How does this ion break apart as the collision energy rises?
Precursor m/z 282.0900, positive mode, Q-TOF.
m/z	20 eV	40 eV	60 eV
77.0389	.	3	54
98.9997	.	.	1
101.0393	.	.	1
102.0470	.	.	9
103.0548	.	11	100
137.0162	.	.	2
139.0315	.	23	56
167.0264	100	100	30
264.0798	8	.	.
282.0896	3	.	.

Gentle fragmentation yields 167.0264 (C9H8ClO+) as the main ion, while stronger fragmentation makes 103.0548 (C8H7+) the main ion.
What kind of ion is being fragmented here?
[M+H]+
Which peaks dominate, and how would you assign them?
167.0264 C9H8ClO+, 139.0315 C8H8Cl+, 103.0548 C8H7+, 77.0389 C6H5+
Assigned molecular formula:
C14H16ClNO3
What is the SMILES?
Cc1cc(Cl)c(C(=O)NC2CC(C(=O)O)C2)cc1C
